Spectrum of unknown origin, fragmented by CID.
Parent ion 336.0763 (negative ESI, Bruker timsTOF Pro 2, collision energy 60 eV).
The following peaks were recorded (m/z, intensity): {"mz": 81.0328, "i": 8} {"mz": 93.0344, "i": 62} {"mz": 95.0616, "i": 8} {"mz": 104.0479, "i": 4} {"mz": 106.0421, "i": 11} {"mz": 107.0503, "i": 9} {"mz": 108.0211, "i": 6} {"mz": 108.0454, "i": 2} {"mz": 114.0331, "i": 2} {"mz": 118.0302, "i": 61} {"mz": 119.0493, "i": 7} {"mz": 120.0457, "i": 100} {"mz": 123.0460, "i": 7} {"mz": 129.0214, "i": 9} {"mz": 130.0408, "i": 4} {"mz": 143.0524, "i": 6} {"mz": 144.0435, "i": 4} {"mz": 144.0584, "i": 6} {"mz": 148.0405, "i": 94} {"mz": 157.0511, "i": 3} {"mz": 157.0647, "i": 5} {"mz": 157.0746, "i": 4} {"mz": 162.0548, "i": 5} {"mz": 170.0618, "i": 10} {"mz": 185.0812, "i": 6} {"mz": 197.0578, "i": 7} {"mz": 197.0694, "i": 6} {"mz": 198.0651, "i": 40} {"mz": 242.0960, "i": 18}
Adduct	[M-H]-
Formula	C15H16ClN3O4
Smiles	Cc1c(Cl)c(C(=O)NCc2cccc(OCC(=O)O)c2)nn1C
